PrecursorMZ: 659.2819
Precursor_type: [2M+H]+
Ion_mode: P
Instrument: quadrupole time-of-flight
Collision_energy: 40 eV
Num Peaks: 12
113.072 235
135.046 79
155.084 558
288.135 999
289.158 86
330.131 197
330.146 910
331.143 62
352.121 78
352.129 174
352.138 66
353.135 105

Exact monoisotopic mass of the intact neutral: 329.1376
What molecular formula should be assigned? C17H19N3O4
For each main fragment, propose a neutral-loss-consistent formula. 330.146 C17H20N3O4+; 288.135 C15H18N3O3+; 113.072 C5H9N2O+
Top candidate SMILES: c1ccc(OC)c(-c2cc(C(=O)N3CCN(C(C)=O)CC3)no2)c1
Any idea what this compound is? 1-{4-[5-(2-methoxyphenyl)-1,2-oxazole-3-carbonyl]piperazin-1-yl}ethan-1-one
